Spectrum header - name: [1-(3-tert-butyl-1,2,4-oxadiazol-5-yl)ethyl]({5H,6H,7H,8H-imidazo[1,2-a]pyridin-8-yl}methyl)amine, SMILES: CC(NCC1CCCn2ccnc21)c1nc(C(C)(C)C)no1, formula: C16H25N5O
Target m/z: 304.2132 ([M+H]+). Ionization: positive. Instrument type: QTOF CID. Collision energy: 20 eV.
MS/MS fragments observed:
[304.2139, 100] <C16H26N5O+>, [221.1407, 10], [178.1348, 86] <C10H16N3+>
[152.1189, 6] <C8H14N3+>, [135.0924, 12] <C8H11N2+>
Ion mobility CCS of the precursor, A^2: 171.9
